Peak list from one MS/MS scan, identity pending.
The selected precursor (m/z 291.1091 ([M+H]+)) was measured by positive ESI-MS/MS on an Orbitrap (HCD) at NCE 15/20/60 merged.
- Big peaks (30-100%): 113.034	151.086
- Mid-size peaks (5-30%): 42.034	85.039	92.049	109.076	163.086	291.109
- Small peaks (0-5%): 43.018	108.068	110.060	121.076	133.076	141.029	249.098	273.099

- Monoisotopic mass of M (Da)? 290.1015
- Assign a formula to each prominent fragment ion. 163.086 C9H11N2O+; 151.086 C8H11N2O+; 141.029 C5H5N2O3+; 113.034 C4H5N2O2+; 109.076 C6H9N2+; 92.049 C6H6N+; 85.039 C3H5N2O+; 42.034 C2H4N+
- Give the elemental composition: C13H14N4O4
- How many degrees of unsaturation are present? 9
- Report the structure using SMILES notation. CC(=O)Nc1ccc(NC(=O)CN2CC(=O)NC2=O)cc1
